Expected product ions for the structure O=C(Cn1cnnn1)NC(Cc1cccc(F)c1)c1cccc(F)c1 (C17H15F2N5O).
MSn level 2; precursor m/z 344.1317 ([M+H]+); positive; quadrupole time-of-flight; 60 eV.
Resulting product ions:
tall, >30%: 101.039 [C8H5+] 121.045 176.063 196.069 | medium, 5-30%: 75.023 [C6H3+] 129.045 151.055 177.070 [C14H9+] 183.061 194.053 195.061 [C14H8F+] 201.051 202.059 | short, <5%: 74.016 95.030 169.045 214.059 [C14H8F2+]
